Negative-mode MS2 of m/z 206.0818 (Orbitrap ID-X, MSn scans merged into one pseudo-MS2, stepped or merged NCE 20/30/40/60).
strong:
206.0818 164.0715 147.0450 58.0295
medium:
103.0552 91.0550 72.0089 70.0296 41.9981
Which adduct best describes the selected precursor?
[M-H]-
Formula:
C11H13NO3
Are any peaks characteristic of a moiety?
41.9981 = cyanate
Note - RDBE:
6
Biosynthetic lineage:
Amino acids and Peptides > Small peptides
What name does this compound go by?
N-Acetyl-L-phenylalanine
2D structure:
CC(=O)NC(Cc1ccccc1)C(=O)O
Biological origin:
Caenorhabditis elegans
